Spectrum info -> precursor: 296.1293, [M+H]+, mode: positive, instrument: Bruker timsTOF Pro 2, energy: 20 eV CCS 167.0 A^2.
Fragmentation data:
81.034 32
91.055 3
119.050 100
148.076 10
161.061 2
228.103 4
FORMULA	C18H17NO3
FRAGMENTS	228.103 C14H14NO2+; 148.076 C9H10NO+; 119.050 C8H7O+; 81.034 C5H5O+
RDBE	11
SMILES	Cc1ccc(C(=O)N(Cc2ccco2)Cc2ccco2)cc1
